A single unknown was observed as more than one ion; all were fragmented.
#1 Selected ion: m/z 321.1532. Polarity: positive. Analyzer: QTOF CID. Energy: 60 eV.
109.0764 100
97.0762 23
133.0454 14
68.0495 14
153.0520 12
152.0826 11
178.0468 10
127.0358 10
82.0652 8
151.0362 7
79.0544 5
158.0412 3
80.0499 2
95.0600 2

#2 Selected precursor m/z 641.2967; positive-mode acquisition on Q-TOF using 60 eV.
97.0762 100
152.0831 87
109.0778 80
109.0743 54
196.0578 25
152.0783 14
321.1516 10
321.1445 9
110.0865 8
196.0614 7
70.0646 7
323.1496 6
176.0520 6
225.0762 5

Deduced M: 320.1459 from 321.1532 as [M+H]+, 320.1447 from 641.2967 as [2M+H]+.
Formula: C16H18F2N4O
Fragments: from the [M+H]+ precursor, 153.0520 C9H7F2+; 133.0454 C9H6F+; 109.0764 C6H9N2+; 97.0762 C5H9N2+; 68.0495 C4H6N+
Smiles: Cc1n[nH]c(C)c1CNC(=O)N1CCc2c(F)cc(F)cc2C1
